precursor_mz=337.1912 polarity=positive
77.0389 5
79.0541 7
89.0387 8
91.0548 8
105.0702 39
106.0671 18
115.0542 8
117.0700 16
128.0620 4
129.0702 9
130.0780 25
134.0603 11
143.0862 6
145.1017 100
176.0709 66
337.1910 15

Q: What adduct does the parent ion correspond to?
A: [M+H]+
Q: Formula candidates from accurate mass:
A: C21H24N2O2 (+0.4 ppm), C11H22F2N8O2 (+1.6 ppm), C19H29O3P (-4.5 ppm), C19H23F3N2 (+7.7 ppm); 31 CHNOPSFCl formulas within 10 ppm
Q: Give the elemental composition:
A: C21H24N2O2
Q: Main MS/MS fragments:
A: 176.0709 C10H10NO2+; 145.1017 C11H13+; 105.0702 C8H9+
Q: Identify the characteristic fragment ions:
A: 91.0548 = benzyl/tropylium
Q: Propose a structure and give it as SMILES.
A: CC(=O)NCc1ccc(C(=O)NC(c2ccc(C)cc2)C2CC2)cc1
Q: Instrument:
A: Bruker timsTOF Pro 2
Q: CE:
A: 20/40/60 eV combined
Q: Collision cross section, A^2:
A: 191.5
